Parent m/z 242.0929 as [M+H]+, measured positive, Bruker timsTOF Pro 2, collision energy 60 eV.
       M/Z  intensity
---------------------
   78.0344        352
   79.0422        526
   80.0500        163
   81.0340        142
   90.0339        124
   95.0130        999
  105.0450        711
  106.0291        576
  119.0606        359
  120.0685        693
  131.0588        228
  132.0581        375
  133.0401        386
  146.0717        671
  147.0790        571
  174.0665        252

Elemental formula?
C13H11N3O2
Output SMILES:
Cc1nc2cc(NC(=O)c3ccco3)ccc2[nH]1
